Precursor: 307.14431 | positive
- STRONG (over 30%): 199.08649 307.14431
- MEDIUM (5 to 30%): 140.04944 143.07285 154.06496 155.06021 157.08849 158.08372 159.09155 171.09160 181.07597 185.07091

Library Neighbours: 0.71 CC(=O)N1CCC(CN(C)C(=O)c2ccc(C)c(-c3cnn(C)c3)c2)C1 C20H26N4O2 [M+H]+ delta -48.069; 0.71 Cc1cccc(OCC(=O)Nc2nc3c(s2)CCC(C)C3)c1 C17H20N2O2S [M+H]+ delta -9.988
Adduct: [M+H]+
Neutral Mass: 306.1368
Formula: C19H18N2O2
Precursor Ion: C19H19N2O2+
Fragments: 199.08649 C12H11N2O+; 185.07091 C11H9N2O+; 171.09160 C11H11N2+
Rdbe: 12
Smiles: Cc1cccc(OCC(=O)Nc2cccc3nc(C)ccc23)c1
Instrument: Orbitrap ID-X, MSn scans merged into one pseudo-MS2
Collision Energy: merged NCE 20/40/45/60
